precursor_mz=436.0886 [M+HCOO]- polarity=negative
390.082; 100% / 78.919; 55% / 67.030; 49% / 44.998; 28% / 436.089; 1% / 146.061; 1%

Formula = C18H22BrN3O2
Fragments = 390.082 C18H21BrN3O2-, 78.919 Br-, 67.030 C3H3N2-
Smiles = n1ccn(CC2CC(O)C(NC(=O)CCc3cccc(Br)c3)C2)c1
Instrument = Orbitrap ID-X
Collision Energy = merged NCE 15/20/60
